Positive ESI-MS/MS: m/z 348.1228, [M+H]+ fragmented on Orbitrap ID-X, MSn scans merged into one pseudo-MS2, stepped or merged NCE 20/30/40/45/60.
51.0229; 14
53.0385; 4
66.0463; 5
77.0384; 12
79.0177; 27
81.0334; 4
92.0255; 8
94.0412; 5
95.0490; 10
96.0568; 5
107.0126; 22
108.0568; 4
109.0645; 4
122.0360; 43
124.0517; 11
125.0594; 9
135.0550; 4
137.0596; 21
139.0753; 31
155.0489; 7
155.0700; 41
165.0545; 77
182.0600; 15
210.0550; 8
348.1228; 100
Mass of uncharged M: 347.1158
Neutral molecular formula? C21H17NO4
Fragment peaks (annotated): 182.0600 C12H8NO+, 165.0545 C9H9O3+, 139.0753 C8H11O2+, 137.0596 C8H9O2+, 124.0517 C7H8O2+, 122.0360 C7H6O2+, 95.0490 C6H7O+, 77.0384 C6H5+
Can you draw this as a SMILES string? COc1cc(OC)cc(C(=O)Nc2ccc3c(c2)oc2ccccc23)c1
